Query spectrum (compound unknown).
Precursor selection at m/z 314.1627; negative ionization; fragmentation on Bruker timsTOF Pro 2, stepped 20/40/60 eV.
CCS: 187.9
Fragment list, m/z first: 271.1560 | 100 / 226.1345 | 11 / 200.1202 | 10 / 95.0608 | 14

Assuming [M-H]-, what neutral mass results? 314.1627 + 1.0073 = 315.1700 Da.
24 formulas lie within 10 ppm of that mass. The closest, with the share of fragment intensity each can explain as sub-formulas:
C16H21N5O2 +1.4 ppm, 100%
C13H22FN5O3 -2.2 ppm, 100%
C14H26N3O3P -3.8 ppm, 92%
C11H21F4N5O +5.6 ppm, 92%
Tied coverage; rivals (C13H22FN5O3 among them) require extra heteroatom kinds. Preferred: C16H21N5O2, +1.4 ppm, RDBE 9.
Product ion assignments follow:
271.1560 C15H19N4O-, loss of isocyanic acid (CHNO)
226.1345 C14H16N3-, loss of C2H4N2O2
200.1202 C12H14N3-, loss of C4H6N2O2
95.0608 C5H7N2-, loss of C11H13N3O2
Q: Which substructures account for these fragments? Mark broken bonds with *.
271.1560 *NC(=O)C(C)Nc1cccc(Cn2nc(C)cc2C)c1
226.1345 *C(C)Nc1cccc(Cn2nc(C)cc2C)c1
200.1202 *Nc1cccc(Cn2nc(C)cc2C)c1
95.0608 *n1nc(C)cc1C
Taken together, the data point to Cc1cc(C)n(Cc2cccc(NC(C)C(=O)NC(N)=O)c2)n1 (C16H21N5O2).
